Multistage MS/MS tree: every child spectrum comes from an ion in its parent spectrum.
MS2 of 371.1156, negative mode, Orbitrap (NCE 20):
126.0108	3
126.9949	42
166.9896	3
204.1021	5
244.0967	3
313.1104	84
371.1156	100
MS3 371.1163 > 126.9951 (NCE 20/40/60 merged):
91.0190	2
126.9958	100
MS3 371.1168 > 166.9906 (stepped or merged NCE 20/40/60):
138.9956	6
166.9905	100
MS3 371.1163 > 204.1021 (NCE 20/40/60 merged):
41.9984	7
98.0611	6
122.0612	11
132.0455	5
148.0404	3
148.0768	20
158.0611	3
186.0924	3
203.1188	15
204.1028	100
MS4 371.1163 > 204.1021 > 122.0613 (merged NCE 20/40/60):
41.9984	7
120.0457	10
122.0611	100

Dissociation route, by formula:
C20H20ClN2O3- -(C14H16N2O2)-> C6H4ClO-
C20H20ClN2O3- -(C12H16N2O)-> C8H4ClO2-
C20H20ClN2O3- -(C8H6ClNO)-> C12H14NO2- -(C5H6O)-> C7H8NO-
Question: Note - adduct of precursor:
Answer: [M-H]-
Question: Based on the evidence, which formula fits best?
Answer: C20H21ClN2O3
Question: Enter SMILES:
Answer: O(CC(=O)Nc1ccc(C)c(N2CCCCC2=O)c1)c1ccc(Cl)cc1
